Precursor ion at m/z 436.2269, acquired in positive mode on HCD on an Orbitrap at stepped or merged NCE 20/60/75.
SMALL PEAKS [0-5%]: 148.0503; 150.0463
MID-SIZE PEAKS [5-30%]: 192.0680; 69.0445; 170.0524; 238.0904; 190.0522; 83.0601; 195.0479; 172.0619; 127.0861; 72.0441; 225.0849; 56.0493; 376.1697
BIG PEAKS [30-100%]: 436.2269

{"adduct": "[M+H]+", "formula": "C20H27F2N7O2", "smiles": "CC1COCCN1c1nc(-c2cnc(N)cc2C(F)F)nc(N2C(C)COCC2C)n1"}
